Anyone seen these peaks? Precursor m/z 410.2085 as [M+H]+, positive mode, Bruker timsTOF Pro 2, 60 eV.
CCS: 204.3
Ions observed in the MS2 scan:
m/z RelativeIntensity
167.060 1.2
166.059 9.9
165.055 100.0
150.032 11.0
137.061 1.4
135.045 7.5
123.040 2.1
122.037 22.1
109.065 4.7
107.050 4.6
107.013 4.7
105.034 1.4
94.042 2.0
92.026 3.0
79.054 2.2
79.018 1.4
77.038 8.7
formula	C23H27N3O4
smiles	COc1ccc(C(=O)N2CCN(C3CCc4ccccc4NC3=O)CC2)c(OC)c1
